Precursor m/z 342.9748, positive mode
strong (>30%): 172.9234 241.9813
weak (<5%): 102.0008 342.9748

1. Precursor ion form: [M+H]+
2. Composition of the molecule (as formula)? C12H11BrN2O3S
3. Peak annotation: 241.9813 C9H9BrNO2+; 172.9234 C5H2BrO2+; 102.0008 C3H4NOS+
4. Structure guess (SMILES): C1C(Oc2nccs2)CCN1C(=O)c1ccc(Br)o1
5. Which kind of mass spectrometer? Orbitrap ID-X
6. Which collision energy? NCE 20%
